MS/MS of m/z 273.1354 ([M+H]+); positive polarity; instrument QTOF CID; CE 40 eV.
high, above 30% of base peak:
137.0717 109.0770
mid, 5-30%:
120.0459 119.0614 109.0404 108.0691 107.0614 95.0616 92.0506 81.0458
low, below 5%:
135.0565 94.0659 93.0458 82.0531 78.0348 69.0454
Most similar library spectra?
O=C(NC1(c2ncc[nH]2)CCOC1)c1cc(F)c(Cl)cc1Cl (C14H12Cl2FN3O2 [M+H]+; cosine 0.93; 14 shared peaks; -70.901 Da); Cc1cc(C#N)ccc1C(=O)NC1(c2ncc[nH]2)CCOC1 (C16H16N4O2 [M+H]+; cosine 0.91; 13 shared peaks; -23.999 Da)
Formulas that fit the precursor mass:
C14H16N4O2 (+2.9 ppm), C14H24OS2 (+4.7 ppm), C9H17ClN8 (+6.1 ppm), C9H22FN2O4P (-7.3 ppm), C13H20O6 (+7.8 ppm); 19 CHNOPSFCl formulas within 10 ppm
Molecular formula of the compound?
C14H16N4O2
Putative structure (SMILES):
Cc1cnccc1C(=O)NC1(c2ncc[nH]2)CCOC1
